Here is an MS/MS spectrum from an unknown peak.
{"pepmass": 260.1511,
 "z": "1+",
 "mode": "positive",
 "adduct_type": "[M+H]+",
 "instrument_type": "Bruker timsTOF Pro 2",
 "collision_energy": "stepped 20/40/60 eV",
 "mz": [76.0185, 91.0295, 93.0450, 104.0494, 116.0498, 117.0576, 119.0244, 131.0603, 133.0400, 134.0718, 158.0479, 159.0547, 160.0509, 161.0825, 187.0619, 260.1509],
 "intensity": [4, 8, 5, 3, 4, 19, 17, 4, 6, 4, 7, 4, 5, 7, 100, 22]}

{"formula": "C13H17N5O", "smiles": "CC(C)CNC(=O)Nc1ccc(-n2cccn2)nc1"}
